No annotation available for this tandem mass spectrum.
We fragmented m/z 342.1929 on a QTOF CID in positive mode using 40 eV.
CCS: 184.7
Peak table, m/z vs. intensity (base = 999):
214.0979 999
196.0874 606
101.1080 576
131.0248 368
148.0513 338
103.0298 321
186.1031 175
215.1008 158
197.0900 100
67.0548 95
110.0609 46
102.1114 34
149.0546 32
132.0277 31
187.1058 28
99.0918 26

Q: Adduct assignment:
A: [M+H]+
Q: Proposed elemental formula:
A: C18H23N5O2
Q: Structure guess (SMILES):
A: CN1CCN(C(=O)C2(NC(=O)c3ccc(C#N)cn3)CCCC2)CC1
Q: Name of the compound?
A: 5-cyano-N-[1-(4-methylpiperazine-1-carbonyl)cyclopentyl]pyridine-2-carboxamide
